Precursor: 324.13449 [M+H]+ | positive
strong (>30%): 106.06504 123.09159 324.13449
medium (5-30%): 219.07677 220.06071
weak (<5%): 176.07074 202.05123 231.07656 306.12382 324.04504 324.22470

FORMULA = C18H17N3O3
FRAGMENTS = 219.07677 C11H11N2O3+; 123.09159 C7H11N2+; 106.06504 C7H8N+
SMILES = COc1ccc2c(=O)c(C(=O)NCCc3ccccn3)c[nH]c2c1
INSTRUMENT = Orbitrap ID-X
COLLISION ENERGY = 20% (normalized)
